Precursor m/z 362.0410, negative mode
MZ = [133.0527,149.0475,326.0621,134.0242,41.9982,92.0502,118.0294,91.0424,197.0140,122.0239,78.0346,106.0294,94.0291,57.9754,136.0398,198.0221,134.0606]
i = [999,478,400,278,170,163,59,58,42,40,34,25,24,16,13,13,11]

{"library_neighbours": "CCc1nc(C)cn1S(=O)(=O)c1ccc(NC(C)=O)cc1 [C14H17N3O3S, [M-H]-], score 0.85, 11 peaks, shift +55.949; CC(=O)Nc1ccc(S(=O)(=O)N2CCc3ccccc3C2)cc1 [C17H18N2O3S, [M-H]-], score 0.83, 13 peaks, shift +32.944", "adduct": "[M+Cl]-", "formula": "C13H17N3O3S2", "fragments": "118.0294 C7H4NO-; 92.0502 C6H6N-; 91.0424 C6H5N-; 41.9982 CNO-", "diagnostic_ions": "41.9982 = cyanate", "smiles": "CCSC1=NCCN1S(=O)(=O)c1ccc(NC(C)=O)cc1", "instrument": "Orbitrap ID-X, MSn scans merged into one pseudo-MS2", "collision_energy": "stepped or merged NCE 15/20/40/60"}
